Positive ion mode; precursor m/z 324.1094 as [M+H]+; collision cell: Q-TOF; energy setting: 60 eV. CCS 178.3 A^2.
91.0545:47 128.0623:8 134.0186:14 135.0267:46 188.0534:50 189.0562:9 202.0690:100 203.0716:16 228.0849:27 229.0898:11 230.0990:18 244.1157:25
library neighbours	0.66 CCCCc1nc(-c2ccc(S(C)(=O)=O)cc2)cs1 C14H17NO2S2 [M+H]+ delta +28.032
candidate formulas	C16H21NO2S2 (+2.3 ppm), C13H19F2NO4S (+5.7 ppm), C7H20F2N5O3PS (+8.9 ppm); 55 CHNOPSFCl formulas within 10 ppm
formula	C16H21NO2S2
fragments	202.0690 C12H12NS+, 188.0534 C11H10NS+, 91.0545 C7H7+
smiles	CC(C)c1ccc(-c2csc(C(C)(C)S(C)(=O)=O)n2)cc1
